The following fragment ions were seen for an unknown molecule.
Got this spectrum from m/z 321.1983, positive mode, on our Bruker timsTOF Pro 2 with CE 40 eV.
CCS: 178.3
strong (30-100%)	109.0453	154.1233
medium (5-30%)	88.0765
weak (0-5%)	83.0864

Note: [M+H]+ assumed; M = 321.1983 - 1.0073 = 320.1910 Da.
Elemental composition C18H25FN2O2 (+3.2 ppm, RDBE 7), picked from 21 formulas within 10 ppm.
Given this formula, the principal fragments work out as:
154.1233 C9H16NO+, loss of C9H10FNO
109.0453 C7H6F+, loss of C11H20N2O2; fluorobenzyl
88.0765 C4H10NO+, loss of C14H16FNO
Matched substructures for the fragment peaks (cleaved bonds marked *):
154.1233 *C1(N2CCOCC2)CCCC1
109.0453 *Cc1ccc(F)cc1
88.0765 *N1CCOCC1
It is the C18H25FN2O2 compound drawn as O=C(CC1(N2CCOCC2)CCCC1)NCc1ccc(F)cc1.
